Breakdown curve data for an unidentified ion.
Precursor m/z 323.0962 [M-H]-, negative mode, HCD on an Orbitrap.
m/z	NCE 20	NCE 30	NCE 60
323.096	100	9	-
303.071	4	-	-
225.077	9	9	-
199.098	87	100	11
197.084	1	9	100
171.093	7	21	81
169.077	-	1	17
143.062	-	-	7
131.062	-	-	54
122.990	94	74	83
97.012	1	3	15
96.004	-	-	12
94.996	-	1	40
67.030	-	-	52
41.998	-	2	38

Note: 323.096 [C17H15N4OS-] is the top peak at low CE, replaced by 197.084 [C11H9N4-] once the energy is high.
Fragmentation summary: 199.098 C11H11N4-; 197.084 C11H9N4-; 169.077 C11H9N2-; 131.062 C8H7N2-; 122.990 C6H3OS-; 97.012 C5H5S-; 96.004 C5H4S-; 94.996 C5H3S-
So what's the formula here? C17H16N4OS
Output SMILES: CC(=NNC(=O)Cc1cccs1)c1ccc(-n2ccnc2)cc1
